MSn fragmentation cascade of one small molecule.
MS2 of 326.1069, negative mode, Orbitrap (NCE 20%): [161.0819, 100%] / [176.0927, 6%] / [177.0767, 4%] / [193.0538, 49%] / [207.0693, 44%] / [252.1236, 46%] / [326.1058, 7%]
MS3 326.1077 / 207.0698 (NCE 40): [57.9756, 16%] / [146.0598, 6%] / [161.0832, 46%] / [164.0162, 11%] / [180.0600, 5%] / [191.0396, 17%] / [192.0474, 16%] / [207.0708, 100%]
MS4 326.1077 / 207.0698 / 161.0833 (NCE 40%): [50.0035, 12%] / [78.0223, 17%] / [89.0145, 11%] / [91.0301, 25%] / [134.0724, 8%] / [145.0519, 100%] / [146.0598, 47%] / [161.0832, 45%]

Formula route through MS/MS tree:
C16H16N5OS-, minus C7H5NO gives C9H11N4S-, minus CH2S gives C8H9N4-
{"adduct": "[M-H]-", "formula": "C16H17N5OS", "smiles": "CC(C)c1nnc2ccc(SCC(=O)Nc3ccccc3)nn12"}
